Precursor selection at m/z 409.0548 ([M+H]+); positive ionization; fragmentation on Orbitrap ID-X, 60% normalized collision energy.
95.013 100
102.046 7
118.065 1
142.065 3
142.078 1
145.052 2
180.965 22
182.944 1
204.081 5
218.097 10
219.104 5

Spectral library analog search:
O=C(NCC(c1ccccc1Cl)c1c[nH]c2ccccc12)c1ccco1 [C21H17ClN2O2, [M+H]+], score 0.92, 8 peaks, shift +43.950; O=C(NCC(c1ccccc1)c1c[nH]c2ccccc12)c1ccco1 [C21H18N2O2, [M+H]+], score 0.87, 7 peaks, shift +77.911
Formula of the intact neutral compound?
C21H17BrN2O2
Loss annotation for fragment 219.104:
C5H5BrNO2
Best-matching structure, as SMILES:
O=C(NCC(c1ccc(Br)cc1)c1c[nH]c2ccccc12)c1ccco1
Assigned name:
N-[2-(4-bromophenyl)-2-(1H-indol-3-yl)ethyl]furan-2-carboxamide
